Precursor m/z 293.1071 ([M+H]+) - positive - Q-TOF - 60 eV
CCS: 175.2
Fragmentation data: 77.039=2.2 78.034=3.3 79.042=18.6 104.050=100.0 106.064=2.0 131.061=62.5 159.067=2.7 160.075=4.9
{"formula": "C13H16N4O2S", "smiles": "O=S(=O)(CCC1CC1)Nc1cc(-c2ccncc2)n[nH]1"}
